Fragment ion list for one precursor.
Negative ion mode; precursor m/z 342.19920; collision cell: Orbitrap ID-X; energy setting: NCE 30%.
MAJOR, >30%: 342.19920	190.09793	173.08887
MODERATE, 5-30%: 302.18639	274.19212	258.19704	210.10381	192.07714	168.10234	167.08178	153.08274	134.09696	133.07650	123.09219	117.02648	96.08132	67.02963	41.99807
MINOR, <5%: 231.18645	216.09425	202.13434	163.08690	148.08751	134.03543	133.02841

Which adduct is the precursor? [M-H]-. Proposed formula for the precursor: C17H26F2N3O2-. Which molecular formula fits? C17H27F2N3O2. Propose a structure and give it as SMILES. CC(C)Cn1ncc(C(=O)NCC2(O)CCCCCC2)c1C(F)F.
